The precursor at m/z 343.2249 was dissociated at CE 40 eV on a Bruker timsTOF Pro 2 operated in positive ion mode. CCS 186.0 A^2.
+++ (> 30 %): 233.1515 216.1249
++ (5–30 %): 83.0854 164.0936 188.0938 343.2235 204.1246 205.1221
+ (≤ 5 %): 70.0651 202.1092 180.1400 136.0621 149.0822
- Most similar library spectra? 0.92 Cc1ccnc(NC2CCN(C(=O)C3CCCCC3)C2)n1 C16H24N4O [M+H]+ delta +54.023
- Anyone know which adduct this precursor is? [M+H]+
- Chemical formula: C18H26N6O
- Annotated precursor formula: C18H27N6O+
- Can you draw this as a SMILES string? n1cnc2c(ncn2CC)c1NC1CCN(C(=O)C2CCCCC2)C1
